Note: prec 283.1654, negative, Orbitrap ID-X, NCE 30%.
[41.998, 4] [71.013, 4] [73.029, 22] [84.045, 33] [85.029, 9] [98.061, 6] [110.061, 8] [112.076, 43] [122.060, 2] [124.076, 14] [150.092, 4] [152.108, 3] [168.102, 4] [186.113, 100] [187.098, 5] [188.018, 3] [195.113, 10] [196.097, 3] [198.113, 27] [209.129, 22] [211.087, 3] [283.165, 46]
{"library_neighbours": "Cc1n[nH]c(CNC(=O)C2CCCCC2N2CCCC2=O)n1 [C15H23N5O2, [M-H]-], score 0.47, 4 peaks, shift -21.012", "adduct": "[M-H]-", "neutral_mass": "284.1736", "formula": "C14H24N2O4", "fragments": "198.113 C10H16NO3-, 186.113 C9H16NO3-, 112.076 C6H10NO-, 84.045 C4H6NO-, 73.029 C3H5O2-", "rdbe": "4", "groups": "amide; alcohol; piperidine", "name": "1-cyclopropanecarbonyl-N-(2,3-dihydroxy-2-methylpropyl)piperidine-3-carboxamide", "smiles": "CC(O)(CO)CNC(=O)C1CCCN(C(=O)C2CC2)C1"}
